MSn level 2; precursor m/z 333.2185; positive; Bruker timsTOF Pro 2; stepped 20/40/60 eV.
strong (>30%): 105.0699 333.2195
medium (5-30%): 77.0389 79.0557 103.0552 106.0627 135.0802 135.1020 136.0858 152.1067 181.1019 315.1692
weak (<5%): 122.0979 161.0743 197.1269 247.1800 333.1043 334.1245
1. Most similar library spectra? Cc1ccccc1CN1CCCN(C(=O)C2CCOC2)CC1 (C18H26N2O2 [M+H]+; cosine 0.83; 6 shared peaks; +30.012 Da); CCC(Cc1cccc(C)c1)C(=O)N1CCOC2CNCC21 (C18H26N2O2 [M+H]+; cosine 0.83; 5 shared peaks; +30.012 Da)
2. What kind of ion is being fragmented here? [M+H]+
3. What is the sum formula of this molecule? C19H28N2O3
4. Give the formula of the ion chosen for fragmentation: C19H29N2O3+
5. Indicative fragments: 77.0389 = phenyl
6. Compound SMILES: COCc1cccc(CN2CCC(C3OCCC3C(N)=O)CC2)c1
